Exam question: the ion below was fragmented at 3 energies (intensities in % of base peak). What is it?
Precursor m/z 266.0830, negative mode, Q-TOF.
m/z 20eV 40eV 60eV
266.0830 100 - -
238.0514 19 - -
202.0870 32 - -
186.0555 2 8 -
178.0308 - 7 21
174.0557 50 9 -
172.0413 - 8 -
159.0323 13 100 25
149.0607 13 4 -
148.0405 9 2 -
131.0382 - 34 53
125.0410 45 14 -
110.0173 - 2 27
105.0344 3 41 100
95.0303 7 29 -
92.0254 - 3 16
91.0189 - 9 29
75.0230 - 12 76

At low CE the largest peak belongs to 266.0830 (C13H13FNO4-); by high CE, 105.0344 (C7H5O-) is largest.
Q: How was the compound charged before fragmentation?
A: [M-H]-
Q: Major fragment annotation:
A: 238.0514 C11H9FNO4-; 202.0870 C12H12NO2-; 178.0308 C9H5FNO2-; 174.0557 C10H8NO2-; 159.0323 C9H5NO2-; 131.0382 C8H5NO-; 125.0410 C7H6FO-; 110.0173 C6H3FO-
Q: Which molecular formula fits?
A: C13H14FNO4
Q: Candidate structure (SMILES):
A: COc1cccc(C(=O)NC2(C(=O)O)CCC2)c1F
Q: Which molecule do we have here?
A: 1-(2-fluoro-3-methoxybenzamido)cyclobutane-1-carboxylic acid
